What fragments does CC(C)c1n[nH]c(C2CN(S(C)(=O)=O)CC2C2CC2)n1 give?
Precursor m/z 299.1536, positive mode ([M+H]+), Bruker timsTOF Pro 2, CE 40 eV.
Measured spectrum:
Intense (over 30%): 191.130 [C10H15N4+], 192.150 [C11H18N3+]
Moderate (5 to 30%): 178.135 [C10H16N3+], 150.103 [C8H12N3+], 138.104 [C7H12N3+], 176.116, 177.118, 205.146 [C11H17N4+], 112.088 [C5H10N3+], 162.103 [C9H12N3+], 125.095, 188.119 [C11H14N3+], 219.161 [C12H19N4+], 164.119 [C9H14N3+], 124.088 [C6H10N3+]
